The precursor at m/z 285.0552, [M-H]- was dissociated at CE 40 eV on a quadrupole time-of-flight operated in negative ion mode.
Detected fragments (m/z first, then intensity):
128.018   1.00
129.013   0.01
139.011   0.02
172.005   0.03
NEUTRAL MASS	286.0623
FORMULA	C11H14N2O5S
FRAGMENTS	128.018 C5H6NOS-
RDBE	6
NAME	4-[2-(methoxymethyl)-1,3-thiazole-4-carbonyl]morpholine-3-carboxylic acid
SMILES	COCc1nc(C(=O)N2CCOCC2C(=O)O)cs1
